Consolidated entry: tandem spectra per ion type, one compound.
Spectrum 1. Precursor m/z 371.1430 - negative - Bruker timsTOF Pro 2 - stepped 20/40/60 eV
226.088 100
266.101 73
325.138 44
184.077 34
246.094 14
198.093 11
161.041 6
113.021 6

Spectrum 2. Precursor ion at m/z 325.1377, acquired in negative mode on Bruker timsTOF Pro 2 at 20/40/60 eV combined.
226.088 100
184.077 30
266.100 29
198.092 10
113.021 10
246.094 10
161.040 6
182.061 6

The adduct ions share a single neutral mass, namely 326.1448 from 371.1430 as [M+HCOO]-, 326.1450 from 325.1377 as [M-H]-.
Predicted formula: C16H20F2N2O3
Top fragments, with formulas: from the [M+HCOO]- precursor, 325.138 C16H19F2N2O3-; 266.101 C14H14F2NO2-; 246.094 C14H13FNO2-; 226.088 C14H12NO2-; 184.077 C12H10NO-
Assigned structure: NC(=O)CC1(O)CCCN(C(=O)CCc2cccc(F)c2F)C1
Proposed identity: 2-{1-[3-(2,3-difluorophenyl)propanoyl]-3-hydroxypiperidin-3-yl}acetamide
